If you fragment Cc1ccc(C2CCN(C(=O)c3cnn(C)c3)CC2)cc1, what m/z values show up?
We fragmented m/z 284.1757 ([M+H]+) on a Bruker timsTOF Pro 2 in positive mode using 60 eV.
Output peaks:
77.0389:2[C6H5+] 81.0447:3[C4H5N2+] 82.0288:6[C4H4NO+] 91.0542:4[C7H7+] 105.0702:12[C8H9+] 109.0398:100[C5H5N2O+] 115.0546:3[C9H7+] 129.0701:6[C10H9+]
Collision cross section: 174.7
